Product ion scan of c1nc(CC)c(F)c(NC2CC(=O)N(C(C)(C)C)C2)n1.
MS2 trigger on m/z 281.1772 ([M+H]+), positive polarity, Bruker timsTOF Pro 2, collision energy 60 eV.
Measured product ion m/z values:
100.0433  17
127.0544  100
142.0779  62
148.0745  6
151.0545  7
153.0334  8
154.0784  7
163.0989  6
CCS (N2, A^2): 172.7
